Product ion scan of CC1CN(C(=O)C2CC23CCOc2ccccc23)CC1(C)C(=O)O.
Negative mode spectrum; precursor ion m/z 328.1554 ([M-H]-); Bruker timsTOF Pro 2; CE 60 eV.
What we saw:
159.082 100
157.066 61
130.043 58
143.051 32
131.050 12
141.071 11
156.058 11
117.034 11
